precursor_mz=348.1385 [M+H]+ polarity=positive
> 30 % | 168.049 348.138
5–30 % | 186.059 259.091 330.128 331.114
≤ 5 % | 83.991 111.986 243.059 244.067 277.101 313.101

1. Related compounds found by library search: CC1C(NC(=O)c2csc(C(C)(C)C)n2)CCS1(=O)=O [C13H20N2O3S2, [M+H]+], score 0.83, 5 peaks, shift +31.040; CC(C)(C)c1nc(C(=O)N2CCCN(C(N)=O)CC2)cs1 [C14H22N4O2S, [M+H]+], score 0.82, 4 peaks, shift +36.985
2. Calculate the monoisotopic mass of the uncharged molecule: 347.1304
3. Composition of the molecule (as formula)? C17H21N3O3S
4. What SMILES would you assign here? CC(C)(C)c1nc(C(=O)Nc2ccc(OCCC(N)=O)cc2)cs1
5. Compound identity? 2-tert-butyl-N-[4-(2-carbamoylethoxy)phenyl]-1,3-thiazole-4-carboxamide
6. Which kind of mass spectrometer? Bruker timsTOF Pro 2
7. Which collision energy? 20/40/60 eV combined
8. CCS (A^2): 181.6
